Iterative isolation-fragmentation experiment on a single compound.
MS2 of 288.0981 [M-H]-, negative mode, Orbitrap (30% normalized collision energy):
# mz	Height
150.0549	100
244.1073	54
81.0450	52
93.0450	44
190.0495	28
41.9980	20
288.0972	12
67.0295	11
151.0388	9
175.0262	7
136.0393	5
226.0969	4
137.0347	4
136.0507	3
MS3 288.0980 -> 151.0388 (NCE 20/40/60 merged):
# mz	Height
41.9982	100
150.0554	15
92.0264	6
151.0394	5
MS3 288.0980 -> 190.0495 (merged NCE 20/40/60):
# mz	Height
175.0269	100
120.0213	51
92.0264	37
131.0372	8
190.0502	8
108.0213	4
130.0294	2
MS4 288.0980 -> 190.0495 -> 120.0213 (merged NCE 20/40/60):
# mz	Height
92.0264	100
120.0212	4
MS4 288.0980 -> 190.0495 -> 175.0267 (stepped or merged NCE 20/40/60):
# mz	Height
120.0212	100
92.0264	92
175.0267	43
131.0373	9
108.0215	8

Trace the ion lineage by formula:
C14H14N3O4- -(C4H6N2O)-> C10H8NO3- -(C3H4NO)-> C7H4O2-
C14H14N3O4- -(C4H6N2O)-> C10H8NO3- -(CH3)-> C9H5NO3-
From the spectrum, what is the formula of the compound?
C14H15N3O4
Tentative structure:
O=C(O)C(Cc1cnc[nH]1)NC(=O)c1ccc(OC)cc1
